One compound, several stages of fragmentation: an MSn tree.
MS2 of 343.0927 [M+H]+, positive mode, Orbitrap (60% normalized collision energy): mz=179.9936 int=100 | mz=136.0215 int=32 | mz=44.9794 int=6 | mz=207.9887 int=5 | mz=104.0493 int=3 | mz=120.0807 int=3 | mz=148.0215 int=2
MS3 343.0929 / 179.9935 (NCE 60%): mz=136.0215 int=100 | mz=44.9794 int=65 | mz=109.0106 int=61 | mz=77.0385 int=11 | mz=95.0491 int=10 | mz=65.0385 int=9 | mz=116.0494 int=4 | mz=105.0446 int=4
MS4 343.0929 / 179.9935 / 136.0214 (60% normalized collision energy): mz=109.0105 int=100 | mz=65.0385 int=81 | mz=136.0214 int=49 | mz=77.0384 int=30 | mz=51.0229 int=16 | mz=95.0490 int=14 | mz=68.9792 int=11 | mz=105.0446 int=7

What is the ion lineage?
C18H19N2OS2+, minus C10H13NO gives C8H6NS2+, minus CS gives C7H6NS+
Question: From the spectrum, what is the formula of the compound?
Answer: C18H18N2OS2
Question: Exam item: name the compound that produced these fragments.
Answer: 2-(1,3-benzothiazol-2-ylsulfanyl)-N-(2-ethyl-6-methylphenyl)acetamide
Question: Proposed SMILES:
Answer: CCc1cccc(C)c1NC(=O)CSc1nc2ccccc2s1
